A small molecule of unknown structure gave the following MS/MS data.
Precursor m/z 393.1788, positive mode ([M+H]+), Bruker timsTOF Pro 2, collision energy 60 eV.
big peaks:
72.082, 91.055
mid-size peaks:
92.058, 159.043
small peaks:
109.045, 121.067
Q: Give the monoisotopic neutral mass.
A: 392.1712
Q: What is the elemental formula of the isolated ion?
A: C21H24F3N2O2+
Q: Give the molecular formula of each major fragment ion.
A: 159.043 C8H6F3+, 72.082 C4H10N+
Q: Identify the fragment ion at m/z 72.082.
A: C4H10N+
Q: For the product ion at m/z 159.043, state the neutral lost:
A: C13H18N2O2
Q: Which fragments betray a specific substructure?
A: 72.082 = valine immonium
Q: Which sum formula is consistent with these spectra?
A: C21H23F3N2O2
Q: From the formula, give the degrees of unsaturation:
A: 10
Q: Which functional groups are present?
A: amide; benzene ring; trifluoromethyl
Q: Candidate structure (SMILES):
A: FC(F)(F)c1cccc(CNC(=O)C(NC(=O)Cc2ccccc2)C(C)C)c1
